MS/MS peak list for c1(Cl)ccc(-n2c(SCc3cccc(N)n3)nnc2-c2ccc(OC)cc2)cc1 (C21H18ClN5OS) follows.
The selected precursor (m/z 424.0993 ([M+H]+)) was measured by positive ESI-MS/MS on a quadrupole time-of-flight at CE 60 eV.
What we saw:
80.050   39 <C5H6N+>, 95.061   13 <C5H7N2+>, 107.061   24 <C6H7N2+>, 108.068   16 <C6H8N2+>, 117.046   14, 118.053   11, 122.007   9 <C6H4NS+>, 126.011   7, 137.018   6 <C6H5N2S+>, 139.033   100 <C6H7N2S+>, 149.072   8, 242.048   26 <C13H9ClN3+>, 243.055   16, 244.054   8, 271.052   17, 286.075   31
